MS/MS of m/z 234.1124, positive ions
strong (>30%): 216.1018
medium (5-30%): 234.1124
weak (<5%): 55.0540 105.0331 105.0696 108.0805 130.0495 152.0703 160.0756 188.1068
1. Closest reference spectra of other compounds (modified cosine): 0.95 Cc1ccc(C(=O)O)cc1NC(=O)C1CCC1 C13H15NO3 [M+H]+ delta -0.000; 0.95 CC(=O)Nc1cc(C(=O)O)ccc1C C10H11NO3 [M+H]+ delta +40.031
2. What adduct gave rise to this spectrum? [M+H]+
3. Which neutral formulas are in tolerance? C13H15NO3 (-0.3 ppm), C11H17F2NS (+0.6 ppm), C6H15N7OS (-3.2 ppm), C7H16N5O2P (+4.1 ppm); 5 CHNOPSFCl formulas within 5 ppm
4. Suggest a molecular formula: C13H15NO3
5. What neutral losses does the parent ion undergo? H2O (water) to 216.1018
6. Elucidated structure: Cc1ccc(NC(=O)C2CCC2)cc1C(=O)O
7. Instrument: Orbitrap ID-X
8. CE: NCE 20
